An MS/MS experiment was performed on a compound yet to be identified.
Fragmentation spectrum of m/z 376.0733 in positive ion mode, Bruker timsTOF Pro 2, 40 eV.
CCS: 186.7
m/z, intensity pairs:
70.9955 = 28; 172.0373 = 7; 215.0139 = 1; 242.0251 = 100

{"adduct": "[M+H]+", "formula": "C18H12F3N3OS", "smiles": "Cc1ccn(Cc2csc(-c3ccc(C(F)(F)F)cc3)n2)c(=O)c1C#N", "name": "4-methyl-2-oxo-1-({2-[4-(trifluoromethyl)phenyl]-1,3-thiazol-4-yl}methyl)-1,2-dihydropyridine-3-carbonitrile"}
